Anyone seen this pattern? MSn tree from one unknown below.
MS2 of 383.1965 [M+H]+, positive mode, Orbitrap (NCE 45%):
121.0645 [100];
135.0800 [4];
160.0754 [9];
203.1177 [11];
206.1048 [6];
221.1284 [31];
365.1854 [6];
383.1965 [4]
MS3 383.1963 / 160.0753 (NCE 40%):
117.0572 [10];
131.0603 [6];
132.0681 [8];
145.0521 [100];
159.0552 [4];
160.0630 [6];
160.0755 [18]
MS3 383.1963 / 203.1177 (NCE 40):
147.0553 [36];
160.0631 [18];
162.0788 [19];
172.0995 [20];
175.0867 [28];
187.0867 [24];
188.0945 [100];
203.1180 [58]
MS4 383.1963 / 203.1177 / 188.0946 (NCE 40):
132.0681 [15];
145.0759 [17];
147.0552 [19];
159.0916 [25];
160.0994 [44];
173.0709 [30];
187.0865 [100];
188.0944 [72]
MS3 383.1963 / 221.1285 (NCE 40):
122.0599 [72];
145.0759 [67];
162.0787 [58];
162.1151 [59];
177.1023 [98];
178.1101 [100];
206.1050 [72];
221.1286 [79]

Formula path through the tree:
C22H27N2O4+, minus C12H17NO3 gives C10H10NO+
C22H27N2O4+, minus C10H12O3 gives C12H15N2O+, minus CH3 gives C11H12N2O+
C22H27N2O4+, minus C10H10O2 gives C12H17N2O2+
Question: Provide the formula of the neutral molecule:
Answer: C22H26N2O4
Question: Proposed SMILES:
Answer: COc1ccc(CCC(=O)Nc2ccc(OC)c(N3CCCCC3=O)c2)cc1
